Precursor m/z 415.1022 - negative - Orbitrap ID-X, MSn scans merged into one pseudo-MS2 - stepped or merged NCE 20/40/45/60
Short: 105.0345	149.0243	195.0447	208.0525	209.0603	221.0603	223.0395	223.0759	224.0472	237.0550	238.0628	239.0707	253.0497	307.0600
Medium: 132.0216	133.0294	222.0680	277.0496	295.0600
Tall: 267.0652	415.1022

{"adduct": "[M-H]-", "neutral_mass": "416.1107", "precursor_ion": "C21H19O9-", "fragments": "295.0600 C17H11O5-; 277.0496 C17H9O4-; 267.0652 C16H11O4-", "formula": "C21H20O9", "rdbe": "12", "class": "Phenylpropanoids and polyketides > Isoflavonoids > Isoflavonoid C-glycosides", "np_class": "Shikimates and Phenylpropanoids; Isoflavonoids; Isoflavones", "groups": "phenol; alcohol; benzene ring", "name": "Puerarin", "smiles": "O=c1c(-c2ccc(O)cc2)coc2c(C3OC(CO)C(O)C(O)C3O)c(O)ccc12", "main_genus": "Pueraria"}
